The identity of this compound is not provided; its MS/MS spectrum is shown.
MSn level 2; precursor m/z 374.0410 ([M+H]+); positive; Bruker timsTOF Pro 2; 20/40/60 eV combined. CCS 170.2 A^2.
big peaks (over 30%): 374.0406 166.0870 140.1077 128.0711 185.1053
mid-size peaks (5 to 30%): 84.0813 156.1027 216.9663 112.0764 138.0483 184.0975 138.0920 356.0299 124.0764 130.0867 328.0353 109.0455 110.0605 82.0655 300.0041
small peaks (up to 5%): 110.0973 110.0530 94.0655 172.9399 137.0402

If [M+H]+ is correct, the neutral compound is 374.0410 - 1.0073 = 373.0337 Da.
Allowing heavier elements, C15H17BrFNO4 fits at +3.3 ppm (RDBE 7).
The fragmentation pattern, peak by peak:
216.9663 C8H7BrFO+, loss of C7H11NO3
185.1053 C9H15NO3+, loss of C6H3BrFO
156.1027 C8H14NO2+, loss of C7H4BrFO2
140.1077 C8H14NO+, loss of C7H4BrFO3
128.0711 C6H10NO2+, loss of C9H8BrFO2
112.0764 C6H10NO+, loss of C9H8BrFO3
84.0813 C5H10N+, loss of C10H8BrFO4; tetrahydropyridinium (piperidine type)
In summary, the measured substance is CC(Oc1ccc(F)cc1Br)C(=O)N1CCCC(C(=O)O)C1, of composition C15H17BrFNO4.
Caveat: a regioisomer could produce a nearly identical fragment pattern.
